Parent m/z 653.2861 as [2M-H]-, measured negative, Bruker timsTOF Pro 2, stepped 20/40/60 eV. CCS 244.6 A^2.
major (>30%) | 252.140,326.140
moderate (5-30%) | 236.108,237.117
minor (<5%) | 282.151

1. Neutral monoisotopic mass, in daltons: 327.1471
2. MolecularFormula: C19H21NO4
3. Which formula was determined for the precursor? C38H41N2O8-
4. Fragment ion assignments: 326.140 C19H20NO4-; 252.140 C17H18NO-; 236.108 C16H14NO-
5. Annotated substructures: carboxylic acid, methoxy, benzene ring, pyridine
6. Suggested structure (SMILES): COc1cc(C)c(-c2cncc(C3OCCC3C(=O)O)c2)cc1C
7. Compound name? rac-(2R,3R)-2-[5-(4-methoxy-2,5-dimethylphenyl)pyridin-3-yl]oxolane-3-carboxylic acid
